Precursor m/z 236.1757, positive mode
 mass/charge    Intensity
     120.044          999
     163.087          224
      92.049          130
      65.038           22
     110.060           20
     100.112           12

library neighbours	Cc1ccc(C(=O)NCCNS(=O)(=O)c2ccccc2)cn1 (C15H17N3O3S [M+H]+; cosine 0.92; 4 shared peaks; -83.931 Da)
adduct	[M+H]+
neutral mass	235.1685
candidate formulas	C13H21N3O (-0.2 ppm)
formula	C13H21N3O
precursor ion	C13H22N3O+
rdbe	5
smiles	CCN(CC)CCNC(=O)c1ccc(N)cc1
name	Procainamide
instrument	Orbitrap ID-X
collision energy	60% (normalized)
